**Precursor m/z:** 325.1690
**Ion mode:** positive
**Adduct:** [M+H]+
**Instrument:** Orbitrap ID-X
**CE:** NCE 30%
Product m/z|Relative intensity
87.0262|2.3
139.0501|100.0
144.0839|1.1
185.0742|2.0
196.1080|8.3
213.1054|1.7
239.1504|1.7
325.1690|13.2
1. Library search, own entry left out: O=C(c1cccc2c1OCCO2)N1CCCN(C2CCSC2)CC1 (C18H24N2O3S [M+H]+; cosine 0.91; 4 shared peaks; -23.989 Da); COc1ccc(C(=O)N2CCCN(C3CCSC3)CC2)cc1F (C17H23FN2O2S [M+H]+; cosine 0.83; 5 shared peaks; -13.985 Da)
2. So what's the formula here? C15H24N4O2S
3. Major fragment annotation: 196.1080 C9H14N3O2+, 139.0501 C6H7N2O2+
4. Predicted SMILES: COc1nn(C)cc1C(=O)N1CCCN(C2CCSC2)CC1
5. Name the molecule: 1-(3-methoxy-1-methyl-1H-pyrazole-4-carbonyl)-4-(thiolan-3-yl)-1,4-diazepane
